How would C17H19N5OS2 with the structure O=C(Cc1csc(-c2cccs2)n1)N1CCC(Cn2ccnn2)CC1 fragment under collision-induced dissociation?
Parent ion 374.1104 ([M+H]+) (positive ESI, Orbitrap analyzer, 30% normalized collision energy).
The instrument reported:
374.1098/11 = C17H20N5OS2+; 305.0786/2 = C15H17N2OS2+; 207.9886/29 = C9H6NOS2+; 179.9937/36 = C8H6NS2+; 167.1291/13 = C8H15N4+; 98.0963/100 = C6H12N+; 96.0807/6 = C6H10N+; 44.0495/4 = C2H6N+
